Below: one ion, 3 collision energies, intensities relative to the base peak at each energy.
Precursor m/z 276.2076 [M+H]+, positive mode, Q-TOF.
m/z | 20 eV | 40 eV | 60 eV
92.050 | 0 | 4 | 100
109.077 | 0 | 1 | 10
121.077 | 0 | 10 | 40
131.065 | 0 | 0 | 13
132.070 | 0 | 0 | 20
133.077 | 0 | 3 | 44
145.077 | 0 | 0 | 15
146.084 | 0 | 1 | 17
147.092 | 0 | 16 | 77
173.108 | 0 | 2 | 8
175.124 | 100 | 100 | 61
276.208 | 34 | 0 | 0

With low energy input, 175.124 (C11H15N2+) is the prominent product ion; with high energy input, 92.050 (C6H6N+) is.
1. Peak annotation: 175.124 C11H15N2+, 147.092 C9H11N2+, 146.084 C9H10N2+, 145.077 C9H9N2+, 133.077 C8H9N2+, 132.070 C8H8N2+, 121.077 C7H9N2+, 92.050 C6H6N+
2. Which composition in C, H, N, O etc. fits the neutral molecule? C16H25N3O
3. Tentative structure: Cc1cccc(N2CCCC2CN2CCCC2CO)n1
